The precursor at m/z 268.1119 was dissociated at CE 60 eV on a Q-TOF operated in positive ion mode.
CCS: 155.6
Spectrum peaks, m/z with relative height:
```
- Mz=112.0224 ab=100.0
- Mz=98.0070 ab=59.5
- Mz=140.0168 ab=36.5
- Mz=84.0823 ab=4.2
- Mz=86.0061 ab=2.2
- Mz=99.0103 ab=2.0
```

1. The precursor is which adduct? [M+H]+
2. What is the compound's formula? C12H17N3O2S
3. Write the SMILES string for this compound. NC(=O)C1CCCCN1C(=O)CCc1nccs1
